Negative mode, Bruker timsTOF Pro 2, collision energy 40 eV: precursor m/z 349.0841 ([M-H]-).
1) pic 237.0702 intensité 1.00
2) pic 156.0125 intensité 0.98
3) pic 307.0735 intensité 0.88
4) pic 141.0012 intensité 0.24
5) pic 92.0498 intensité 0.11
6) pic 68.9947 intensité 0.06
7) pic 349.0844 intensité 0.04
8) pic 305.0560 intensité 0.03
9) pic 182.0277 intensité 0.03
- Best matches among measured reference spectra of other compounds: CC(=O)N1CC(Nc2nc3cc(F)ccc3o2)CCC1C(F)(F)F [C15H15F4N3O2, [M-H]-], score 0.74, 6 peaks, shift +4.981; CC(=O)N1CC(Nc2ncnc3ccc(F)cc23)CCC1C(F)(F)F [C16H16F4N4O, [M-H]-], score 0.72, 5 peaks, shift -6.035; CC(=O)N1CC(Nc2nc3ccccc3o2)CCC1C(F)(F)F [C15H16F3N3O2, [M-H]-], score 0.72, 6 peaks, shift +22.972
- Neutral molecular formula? C14H17F3N2O3S
- Elucidated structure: CC(=O)N1CC(NS(=O)(=O)c2ccccc2)CCC1C(F)(F)F
- Structure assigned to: N-[1-acetyl-6-(trifluoromethyl)piperidin-3-yl]benzenesulfonamide
